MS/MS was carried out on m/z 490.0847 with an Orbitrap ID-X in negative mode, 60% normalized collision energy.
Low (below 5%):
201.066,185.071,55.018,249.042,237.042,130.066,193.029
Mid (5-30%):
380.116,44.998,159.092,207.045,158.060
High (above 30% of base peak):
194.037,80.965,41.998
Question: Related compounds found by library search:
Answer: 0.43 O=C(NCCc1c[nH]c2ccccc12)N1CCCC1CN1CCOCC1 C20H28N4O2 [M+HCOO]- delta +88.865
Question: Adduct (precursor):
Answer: [M+HCOO]-
Question: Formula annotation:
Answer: C21H20ClN3O4S
Question: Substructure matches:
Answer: amide, lactam, sulfonamide, benzene ring, indole, aryl chloride
Question: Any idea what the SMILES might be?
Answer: CC1CS(=O)(=O)N(c2ccc(C(=O)NCCc3c[nH]c4ccccc34)c(Cl)c2)C1=O
